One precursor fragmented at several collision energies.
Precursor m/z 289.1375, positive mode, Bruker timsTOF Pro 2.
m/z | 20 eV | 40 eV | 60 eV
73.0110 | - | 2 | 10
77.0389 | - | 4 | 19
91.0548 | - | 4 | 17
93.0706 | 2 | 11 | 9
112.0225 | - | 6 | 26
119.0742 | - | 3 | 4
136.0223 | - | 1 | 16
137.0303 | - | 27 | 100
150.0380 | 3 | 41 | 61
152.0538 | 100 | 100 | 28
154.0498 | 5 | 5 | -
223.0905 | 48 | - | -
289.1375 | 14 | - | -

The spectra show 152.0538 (C8H10NS+) as the strongest signal at low energy, with 137.0303 (C7H7NS+) taking its place at high energy.
Precursor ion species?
[M+H]+
What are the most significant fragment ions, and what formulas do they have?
223.0905 C11H15N2OS+, 152.0538 C8H10NS+, 150.0380 C8H8NS+, 137.0303 C7H7NS+, 136.0223 C7H6NS+, 112.0225 C5H6NS+, 93.0706 C7H9+, 91.0548 C7H7+
What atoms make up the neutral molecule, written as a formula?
C16H20N2OS
2D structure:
Cc1cnc(C(NC(=O)C2CC3C=CC2C3)C2CC2)s1
